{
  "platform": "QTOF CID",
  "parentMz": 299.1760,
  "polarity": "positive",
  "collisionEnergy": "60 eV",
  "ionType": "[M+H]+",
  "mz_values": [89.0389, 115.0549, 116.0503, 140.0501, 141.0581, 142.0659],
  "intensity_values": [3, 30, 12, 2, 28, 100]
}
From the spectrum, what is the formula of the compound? C18H22N2O2. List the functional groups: carboxylic acid, tertiary amine, benzene ring, pyridine. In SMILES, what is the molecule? n1cccc2cccc(CN3CCCC(CC(=O)O)CC3)c12.
